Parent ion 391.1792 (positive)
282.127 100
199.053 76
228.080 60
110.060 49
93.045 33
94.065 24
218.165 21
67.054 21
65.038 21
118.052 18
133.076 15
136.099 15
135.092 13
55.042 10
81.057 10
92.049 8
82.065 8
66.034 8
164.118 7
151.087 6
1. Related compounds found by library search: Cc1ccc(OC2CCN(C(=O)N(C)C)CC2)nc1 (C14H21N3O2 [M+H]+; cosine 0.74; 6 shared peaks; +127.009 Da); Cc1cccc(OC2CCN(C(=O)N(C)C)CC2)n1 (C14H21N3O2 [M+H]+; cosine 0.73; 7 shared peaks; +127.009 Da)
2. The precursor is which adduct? [M+H]+
3. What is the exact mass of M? 390.1726
4. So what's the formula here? C19H26N4O3S
5. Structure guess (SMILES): Cc1cccnc1OC1CCN(S(=O)(=O)c2c3c(nn2C)CCCC3)CC1
6. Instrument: Orbitrap ID-X, MSn scans merged into one pseudo-MS2
7. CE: NCE 20/30/40/60 merged
